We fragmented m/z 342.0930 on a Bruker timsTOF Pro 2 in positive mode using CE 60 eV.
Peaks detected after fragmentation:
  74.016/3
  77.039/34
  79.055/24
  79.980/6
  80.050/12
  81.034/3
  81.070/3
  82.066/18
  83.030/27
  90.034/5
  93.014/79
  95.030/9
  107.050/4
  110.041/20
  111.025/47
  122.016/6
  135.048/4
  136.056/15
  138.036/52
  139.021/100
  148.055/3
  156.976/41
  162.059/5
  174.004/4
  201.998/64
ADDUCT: [M+H]+
NEUTRAL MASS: 341.0846
PRECURSOR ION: C14H17FN3O4S+
FRAGMENTS: 201.998 C7H5FNO3S+, 156.976 C6H2FO2S+, 138.036 C7H5FNO+, 110.041 C6H5FN+, 95.030 C6H4F+, 93.014 C6H2F+, 82.066 C5H8N+, 79.980 H2NO2S+
FORMULA: C14H16FN3O4S
RDBE: 8
GROUPS: amide; lactam; sulfonamide; benzene ring; pyrrolidine; aryl fluoride
SMILES: c1(C(=O)N2C3CCC2CC(=O)NC3)ccc(S(N)(=O)=O)c(F)c1
